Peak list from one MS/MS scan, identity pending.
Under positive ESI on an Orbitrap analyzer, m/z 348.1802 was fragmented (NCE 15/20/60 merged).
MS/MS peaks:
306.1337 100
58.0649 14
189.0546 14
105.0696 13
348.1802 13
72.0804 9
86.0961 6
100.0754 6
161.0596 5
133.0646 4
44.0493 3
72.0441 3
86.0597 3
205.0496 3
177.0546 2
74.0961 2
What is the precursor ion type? [M+H]+. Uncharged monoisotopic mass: 347.1733. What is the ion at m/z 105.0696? C8H9+. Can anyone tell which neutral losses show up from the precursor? C3H6 (propene) to 306.1337. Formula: C19H25NO5. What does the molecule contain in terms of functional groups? ester, amide, benzene ring, furan. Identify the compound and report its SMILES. c12cc(OCC(=O)N(CC)CC)ccc1oc(C)c2C(=O)OC(C)C.
